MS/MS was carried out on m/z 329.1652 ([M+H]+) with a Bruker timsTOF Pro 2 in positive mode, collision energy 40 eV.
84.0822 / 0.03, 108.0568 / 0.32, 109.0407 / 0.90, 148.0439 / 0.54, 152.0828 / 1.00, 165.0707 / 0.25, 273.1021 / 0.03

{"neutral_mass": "328.1569", "candidate_formulas": "C19H21FN2O2 (-2.4 ppm), C14H24N4O3S (+3.1 ppm), C12H26F2N4S2 (+3.7 ppm), C10H24N4O8 (-4.5 ppm), C14H24F4N2S (-5.2 ppm); 41 CHNOPSFCl formulas within 10 ppm", "formula": "C14H24N4O3S", "precursor_ion": "C14H25N4O3S+", "fragments": "152.0828 C7H10N3O+, 148.0439 C5H10NO2S+, 109.0407 C5H5N2O+, 108.0568 C5H6N3+", "rdbe": "5", "smiles": "Cc1cc(C(=O)NCCN2CCCS2(=O)=O)nn1C(C)(C)C", "name": "1-tert-butyl-N-[2-(1,1-dioxo-1lambda6,2-thiazolidin-2-yl)ethyl]-5-methyl-1H-pyrazole-3-carboxamide"}
